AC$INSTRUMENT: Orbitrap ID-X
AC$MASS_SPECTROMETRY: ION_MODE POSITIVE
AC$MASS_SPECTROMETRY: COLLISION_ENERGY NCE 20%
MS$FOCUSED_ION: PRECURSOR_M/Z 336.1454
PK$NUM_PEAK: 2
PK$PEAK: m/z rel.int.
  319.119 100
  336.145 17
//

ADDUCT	[M+H]+
FORMULA	C18H17N5O2
NAME	Lck inhibitor 2
SMILES	Cc1ccc(O)cc1Nc1ccnc(Nc2cccc(C(N)=O)c2)n1
